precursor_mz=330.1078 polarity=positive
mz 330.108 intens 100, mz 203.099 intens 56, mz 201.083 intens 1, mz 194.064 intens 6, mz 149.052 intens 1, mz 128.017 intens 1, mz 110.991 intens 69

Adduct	[M+H]+
Neutral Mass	329.0998
Formula	C17H16FN3OS
Precursor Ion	C17H17FN3OS+
Rdbe	11
Smiles	N#Cc1ccc(N2CCC(NC(=O)c3ccsc3)CC2)c(F)c1
Name	N-[1-(4-cyano-2-fluorophenyl)piperidin-4-yl]thiophene-3-carboxamide
Instrument	Bruker timsTOF Pro 2
Collision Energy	20 eV
Ccs	179.2
